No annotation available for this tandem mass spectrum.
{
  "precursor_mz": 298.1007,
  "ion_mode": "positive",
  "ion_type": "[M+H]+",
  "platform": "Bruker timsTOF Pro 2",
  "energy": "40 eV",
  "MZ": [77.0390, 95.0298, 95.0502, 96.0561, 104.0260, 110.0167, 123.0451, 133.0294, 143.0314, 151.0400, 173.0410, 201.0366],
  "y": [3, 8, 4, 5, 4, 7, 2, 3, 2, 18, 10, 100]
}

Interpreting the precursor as [M+H]+ gives M = 298.1007 - 1.0073, i.e. 297.0934 Da.
We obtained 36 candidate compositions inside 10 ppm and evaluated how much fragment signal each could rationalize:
C10H14F3N3O4 -0.7 ppm, 100%
C13H13F2N3O3 +3.1 ppm, 100%
C13H16FN3O2S -4.4 ppm, 100%
C9H12FN9S +4.7 ppm, 100%
C8H16FN5O4S +9.2 ppm, 100%
C13H13F2N3O3 or C10H14F3N3O4? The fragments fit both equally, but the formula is C13H13F2N3O3 (+3.1 ppm, RDBE 8).
Key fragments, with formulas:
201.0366 C9H7F2O3+, loss of C4H7N3
173.0410 C8H7F2O2+, loss of C5H7N3O
151.0400 C8H7O3+, loss of C5H7F2N3
96.0561 C4H6N3+, loss of C9H8F2O3
77.0390 C6H5+, loss of C7H9F2N3O3; phenyl
Matched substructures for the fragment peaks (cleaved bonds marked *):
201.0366 *C(=O)c1ccc(OC)c(OC(F)F)c1
173.0410 *c1ccc(OC)c(OC(F)F)c1
151.0400 *Oc1cc(C(*)=O)ccc1OC
96.0561 *Nc1cnn(C)c1
The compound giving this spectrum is 3-(difluoromethoxy)-4-methoxy-N-(1-methyl-1H-pyrazol-4-yl)benzamide, C13H13F2N3O3, SMILES COc1ccc(C(=O)Nc2cnn(C)c2)cc1OC(F)F.
